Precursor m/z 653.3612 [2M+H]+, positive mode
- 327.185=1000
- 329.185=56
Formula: C15H26N4O2S
Fragments: 327.185 C15H27N4O2S+
Instrument: Bruker timsTOF Pro 2
Collision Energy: 40 eV
Ccs: 259.7
